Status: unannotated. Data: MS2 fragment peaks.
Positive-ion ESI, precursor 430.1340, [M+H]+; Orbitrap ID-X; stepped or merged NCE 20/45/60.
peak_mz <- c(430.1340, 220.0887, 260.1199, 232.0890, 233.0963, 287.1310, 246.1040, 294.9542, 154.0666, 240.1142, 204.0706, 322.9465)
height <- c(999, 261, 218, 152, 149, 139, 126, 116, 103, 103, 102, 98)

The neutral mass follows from [M+H]+ as 430.1340 - 1.0073 = 429.1267 Da.
Filtering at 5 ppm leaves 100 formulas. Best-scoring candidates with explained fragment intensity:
C20H20FN5O3S -0.9 ppm, 86%
C11H22F2N9O3PS -1.1 ppm, 86%
C15H21ClFN9OS +1.1 ppm, 86%
C23H25ClNO3P +1.6 ppm, 86%
Coverage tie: C20H20FN5O3S and C23H25ClNO3P. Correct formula C20H20FN5O3S, mass error -0.9 ppm, RDBE 13.
Consistent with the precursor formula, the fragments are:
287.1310 C15H16FN4O+, loss of C5H5NO2S
260.1199 C14H15FN3O+, loss of C6H6N2O2S
246.1040 C13H13FN3O+, loss of C7H8N2O2S
232.0890 C12H11FN3O+, loss of C8H10N2O2S
220.0887 C11H11FN3O+, loss of C9H10N2O2S
The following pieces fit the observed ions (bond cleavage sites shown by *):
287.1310 *N1CCN(c2ncnc(-c3ccc(OC)cc3)c2F)CC1
220.0887 *N(*)c1ncnc(-c2ccc(OC)cc2)c1F
Solution: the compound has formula C20H20FN5O3S and SMILES C1CN(S(=O)(=O)c2cccnc2)CCN1c1ncnc(-c2ccc(OC)cc2)c1F.
